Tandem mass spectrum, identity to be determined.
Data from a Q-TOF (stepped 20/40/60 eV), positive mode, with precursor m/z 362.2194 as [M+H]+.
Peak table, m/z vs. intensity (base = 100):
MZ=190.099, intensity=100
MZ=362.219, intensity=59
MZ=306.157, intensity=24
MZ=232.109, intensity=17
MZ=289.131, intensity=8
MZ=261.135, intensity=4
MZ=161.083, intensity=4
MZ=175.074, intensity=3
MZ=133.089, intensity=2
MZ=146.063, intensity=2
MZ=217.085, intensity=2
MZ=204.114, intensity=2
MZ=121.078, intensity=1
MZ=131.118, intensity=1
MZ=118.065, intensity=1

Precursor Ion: C18H28N5O3+
Formula: C18H27N5O3
Groups: amide; pyridine; pyrazole
Smiles: Cc1nc2c(c(C)c1CCC(=O)NCC(=O)NC(C)(C)C)c(=O)[nH]n2C
